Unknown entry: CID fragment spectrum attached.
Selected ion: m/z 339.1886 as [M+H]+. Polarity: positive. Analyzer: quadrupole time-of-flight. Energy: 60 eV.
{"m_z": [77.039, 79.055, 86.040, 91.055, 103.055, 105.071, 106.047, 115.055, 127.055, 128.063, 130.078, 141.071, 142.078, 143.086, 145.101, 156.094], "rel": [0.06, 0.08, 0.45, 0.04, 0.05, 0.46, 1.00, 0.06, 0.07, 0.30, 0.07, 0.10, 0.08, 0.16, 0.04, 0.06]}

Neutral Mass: 338.1806
Precursor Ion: C18H25F2N2O2+
Fragments: 106.047 C4H6F2N+; 86.040 C4H5FN+; 79.055 C6H7+
Diagnostic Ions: 77.039 = phenyl
Formula: C18H24F2N2O2
Rdbe: 7
Groups: amide, secondary amine, benzene ring, pyrrolidine
Smiles: Cc1ccccc1C1(CNC(=O)C2CC(F)(F)CN2)CCOCC1
